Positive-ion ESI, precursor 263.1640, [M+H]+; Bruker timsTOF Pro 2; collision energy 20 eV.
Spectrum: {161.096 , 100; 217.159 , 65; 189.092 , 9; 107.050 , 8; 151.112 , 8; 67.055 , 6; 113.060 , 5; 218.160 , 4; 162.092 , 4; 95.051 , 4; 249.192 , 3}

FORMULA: C16H22O3
SMILES: CC(C)COc1ccc(C2(C(=O)O)CCCC2)cc1
